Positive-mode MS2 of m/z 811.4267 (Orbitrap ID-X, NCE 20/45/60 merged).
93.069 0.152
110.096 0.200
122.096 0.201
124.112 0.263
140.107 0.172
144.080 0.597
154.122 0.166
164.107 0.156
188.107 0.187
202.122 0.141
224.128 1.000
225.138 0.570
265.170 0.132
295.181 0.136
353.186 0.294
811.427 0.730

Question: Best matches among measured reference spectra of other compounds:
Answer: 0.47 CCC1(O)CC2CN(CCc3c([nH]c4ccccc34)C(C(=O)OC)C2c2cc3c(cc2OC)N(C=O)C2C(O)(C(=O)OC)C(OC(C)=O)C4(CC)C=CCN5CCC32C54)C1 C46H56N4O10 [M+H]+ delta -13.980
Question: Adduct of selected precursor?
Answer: [M+H]+
Question: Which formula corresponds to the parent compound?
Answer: C46H58N4O9
Question: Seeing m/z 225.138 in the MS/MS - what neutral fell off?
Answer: C31H42N2O9
Question: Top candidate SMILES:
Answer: CCC1(O)CC2CN(CCc3c([nH]c4ccccc34)C(C(=O)OC)(c3cc4c(cc3OC)N(C)C3C(O)(C(=O)OC)C(OC(C)=O)C5(CC)C=CCN6CCC43C65)C2)C1
Question: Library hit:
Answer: vinblastine
Question: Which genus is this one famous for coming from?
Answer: Catharanthus
